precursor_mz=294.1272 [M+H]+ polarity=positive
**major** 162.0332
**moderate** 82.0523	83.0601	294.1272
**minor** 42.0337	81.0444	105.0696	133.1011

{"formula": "C14H19N3O2S", "fragments": "162.0332 C4H8N3O2S+; 83.0601 C4H7N2+; 82.0523 C4H6N2+", "smiles": "c1(C)cc(C)cc(C(C)NS(=O)(=O)c2cn(C)cn2)c1", "instrument": "Orbitrap ID-X", "collision_energy": "NCE 20/30/60 merged"}
